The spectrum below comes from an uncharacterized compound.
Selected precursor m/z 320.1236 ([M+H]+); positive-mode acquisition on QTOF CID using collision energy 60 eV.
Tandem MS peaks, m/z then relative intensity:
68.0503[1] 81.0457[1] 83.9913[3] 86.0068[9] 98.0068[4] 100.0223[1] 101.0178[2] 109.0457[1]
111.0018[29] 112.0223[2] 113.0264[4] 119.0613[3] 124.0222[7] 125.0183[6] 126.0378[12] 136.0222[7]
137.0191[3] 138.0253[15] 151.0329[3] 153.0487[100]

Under [M+H]+, neutral M equals 320.1236 - 1.0073 = 319.1163 Da.
10 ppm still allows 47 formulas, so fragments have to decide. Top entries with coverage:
C16H18FN3OS +2.7 ppm, 100%
C16H21N3S2 -4.3 ppm, 99%
C9H15F2N9S +7.5 ppm, 100%
Although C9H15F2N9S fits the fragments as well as C16H18FN3OS does, the formula is C16H18FN3OS (+2.7 ppm, RDBE 9).
Major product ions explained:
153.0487 C7H9N2S+, loss of C9H10FNO
151.0329 C7H7N2S+, loss of C9H12FNO
Matched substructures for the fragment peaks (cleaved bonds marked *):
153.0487 *C1CCCN1c1nccs1
151.0329 *C1CCCN1c1nccs1
The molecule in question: N-[(3-fluorophenyl)methyl]-N-methyl-1-(1,3-thiazol-2-yl)pyrrolidine-2-carboxamide (C16H18FN3OS), SMILES CN(Cc1cccc(F)c1)C(=O)C1CCCN1c1nccs1.
